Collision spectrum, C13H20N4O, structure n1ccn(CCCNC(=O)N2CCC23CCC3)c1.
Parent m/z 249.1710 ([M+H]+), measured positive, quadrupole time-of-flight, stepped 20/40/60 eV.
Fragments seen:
30-100%: m/z 113.071 [C5H9N2O+], 181.134 [C10H17N2O+], 249.171 [C13H21N4O+]
5-30%: m/z 85.040 [C3H5N2O+], 101.071 [C4H9N2O+], 152.082 [C7H10N3O+]
0-5%: m/z 124.076 [C7H10NO+], 81.070 [C6H9+]
Ion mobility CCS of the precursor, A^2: 163.0
